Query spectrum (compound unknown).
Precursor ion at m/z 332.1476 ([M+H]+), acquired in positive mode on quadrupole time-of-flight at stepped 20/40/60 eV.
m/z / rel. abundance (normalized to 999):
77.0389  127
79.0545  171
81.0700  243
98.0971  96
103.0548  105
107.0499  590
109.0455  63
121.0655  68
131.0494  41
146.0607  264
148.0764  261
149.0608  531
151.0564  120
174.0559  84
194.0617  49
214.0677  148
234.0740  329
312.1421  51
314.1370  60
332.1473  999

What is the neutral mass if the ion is [M+H]+? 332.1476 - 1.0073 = 331.1403 Da.
With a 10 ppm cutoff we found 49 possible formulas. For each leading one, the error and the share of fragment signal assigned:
C16H20F3NO3 +2.4 ppm, 98%
C14H17N7O3 +3.1 ppm, 97%
C12H19F2N7S +3.8 ppm, 98%
C18H21NO5 -5.0 ppm, 91%
C19H19F2NO2 +5.9 ppm, 100%
The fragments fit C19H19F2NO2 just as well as C16H20F3NO3, but the true formula is C16H20F3NO3 (+2.4 ppm, RDBE 6).
Fragment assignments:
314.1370 C16H19F3NO2+, loss of water (H2O)
312.1421 C16H20F2NO3+, loss of hydrogen fluoride (FH)
234.0740 C10H11F3NO2+, loss of C6H10O
214.0677 C10H10F2NO2+, loss of C6H11FO
103.0548 C8H7+, loss of C8H14F3NO3
98.0971 C6H12N+, loss of C10H9F3O3
81.0700 C6H9+, loss of C10H12F3NO3
79.0545 C6H7+, loss of C10H14F3NO3
77.0389 C6H5+, loss of C10H16F3NO3; phenyl
Bond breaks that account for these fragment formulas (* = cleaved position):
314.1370 *C1CCC(NC(=O)CCc2ccccc2OC(F)(F)F)CC1
234.0740 *NC(=O)CCc1ccccc1OC(F)(F)F
103.0548 *CCc1ccccc1*
98.0971 *NC1CCC(*)CC1
Conclusion: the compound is O=C(CCc1ccccc1OC(F)(F)F)NC1CCC(O)CC1, formula C16H20F3NO3.
